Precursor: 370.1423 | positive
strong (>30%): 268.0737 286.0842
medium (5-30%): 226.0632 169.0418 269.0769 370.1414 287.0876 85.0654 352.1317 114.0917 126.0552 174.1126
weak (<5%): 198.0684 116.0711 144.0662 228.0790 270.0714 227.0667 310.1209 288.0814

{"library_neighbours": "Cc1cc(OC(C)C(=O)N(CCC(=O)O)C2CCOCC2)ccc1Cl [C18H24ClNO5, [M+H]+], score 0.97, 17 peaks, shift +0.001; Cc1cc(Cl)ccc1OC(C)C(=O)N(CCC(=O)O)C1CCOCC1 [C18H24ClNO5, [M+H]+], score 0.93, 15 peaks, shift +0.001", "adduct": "[M+H]+", "formula": "C18H24ClNO5", "rdbe": "7", "smiles": "Cc1ccc(Cl)c(OC(C)C(=O)N(CCC(=O)O)C2CCOCC2)c1", "instrument": "Bruker timsTOF Pro 2", "collision_energy": "20 eV", "ccs": "184.6"}
